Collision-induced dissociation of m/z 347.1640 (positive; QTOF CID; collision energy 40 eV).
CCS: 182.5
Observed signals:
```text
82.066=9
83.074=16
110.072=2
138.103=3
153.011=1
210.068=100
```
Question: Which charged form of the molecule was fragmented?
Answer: [M+H]+
Question: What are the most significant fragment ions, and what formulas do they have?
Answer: 210.068 C11H13ClNO+; 138.103 C7H12N3+; 83.074 C5H9N+; 82.066 C5H8N+
Question: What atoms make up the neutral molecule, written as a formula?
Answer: C18H23ClN4O
Question: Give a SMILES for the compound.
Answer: N1(Cc2nnc(C3CCC3)n2C)CCC(Oc2ccccc2Cl)C1
